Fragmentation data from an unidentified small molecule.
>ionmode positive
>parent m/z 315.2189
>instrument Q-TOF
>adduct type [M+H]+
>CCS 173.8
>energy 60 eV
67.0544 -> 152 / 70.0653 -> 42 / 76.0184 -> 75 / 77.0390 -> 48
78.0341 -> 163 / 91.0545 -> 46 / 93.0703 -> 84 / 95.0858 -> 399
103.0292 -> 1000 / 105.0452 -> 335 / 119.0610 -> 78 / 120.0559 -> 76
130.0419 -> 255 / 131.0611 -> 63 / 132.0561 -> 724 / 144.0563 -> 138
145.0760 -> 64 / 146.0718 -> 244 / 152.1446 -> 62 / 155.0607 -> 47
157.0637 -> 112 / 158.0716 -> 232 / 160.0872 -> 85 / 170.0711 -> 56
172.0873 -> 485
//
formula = C18H26N4O
smiles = N#Cc1cccnc1N1CCCN(CC2(O)CCCCC2)CC1
